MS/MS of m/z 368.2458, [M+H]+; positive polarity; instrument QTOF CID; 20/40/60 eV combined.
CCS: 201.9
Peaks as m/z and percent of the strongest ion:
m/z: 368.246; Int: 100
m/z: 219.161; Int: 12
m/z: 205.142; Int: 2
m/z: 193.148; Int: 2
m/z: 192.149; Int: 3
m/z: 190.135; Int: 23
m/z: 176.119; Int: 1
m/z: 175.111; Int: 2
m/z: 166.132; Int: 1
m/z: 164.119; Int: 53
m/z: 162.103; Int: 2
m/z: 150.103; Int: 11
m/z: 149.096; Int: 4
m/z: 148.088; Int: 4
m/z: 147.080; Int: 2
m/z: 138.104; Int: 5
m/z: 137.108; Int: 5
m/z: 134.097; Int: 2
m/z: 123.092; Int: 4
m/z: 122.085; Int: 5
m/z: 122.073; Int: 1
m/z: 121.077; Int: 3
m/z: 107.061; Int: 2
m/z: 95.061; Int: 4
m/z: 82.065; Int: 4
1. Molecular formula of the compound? C21H29N5O
2. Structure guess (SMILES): CCc1ccccc1NC(=O)CN1CCN(c2ccnc(C(C)C)n2)CC1
